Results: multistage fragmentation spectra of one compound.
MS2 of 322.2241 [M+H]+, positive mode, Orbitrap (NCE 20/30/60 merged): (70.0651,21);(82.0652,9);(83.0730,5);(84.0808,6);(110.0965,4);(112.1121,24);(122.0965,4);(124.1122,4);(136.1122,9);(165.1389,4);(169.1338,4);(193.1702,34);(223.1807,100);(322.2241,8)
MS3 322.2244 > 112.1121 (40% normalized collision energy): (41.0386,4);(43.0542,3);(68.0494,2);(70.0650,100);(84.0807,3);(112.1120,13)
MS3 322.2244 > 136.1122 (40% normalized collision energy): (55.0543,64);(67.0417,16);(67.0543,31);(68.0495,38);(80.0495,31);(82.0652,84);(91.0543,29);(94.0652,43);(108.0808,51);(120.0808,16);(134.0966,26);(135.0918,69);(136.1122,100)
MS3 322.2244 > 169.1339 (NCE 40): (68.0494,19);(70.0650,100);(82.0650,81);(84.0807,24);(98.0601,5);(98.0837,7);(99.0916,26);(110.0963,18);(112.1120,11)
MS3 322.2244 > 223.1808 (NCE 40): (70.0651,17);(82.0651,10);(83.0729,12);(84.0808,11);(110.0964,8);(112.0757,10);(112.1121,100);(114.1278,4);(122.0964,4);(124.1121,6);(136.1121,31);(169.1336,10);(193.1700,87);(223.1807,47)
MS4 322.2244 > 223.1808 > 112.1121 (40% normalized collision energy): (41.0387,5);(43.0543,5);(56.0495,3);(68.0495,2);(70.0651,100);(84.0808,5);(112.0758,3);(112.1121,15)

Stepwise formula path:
C16H28N5O2+ -(C9H14N4O2)-> C7H14N+
C16H28N5O2+ -(C7H14N4O2)-> C9H14N+
C16H28N5O2+ -(C7H11N3O)-> C9H17N2O+
C16H28N5O2+ -(C3H5N3O)-> C13H23N2O+ -(C6H9NO)-> C7H14N+
{"formula": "C16H27N5O2", "smiles": "CC(C)N1CCCC(N2CCCC(n3cc(CO)nn3)C2)C1=O"}
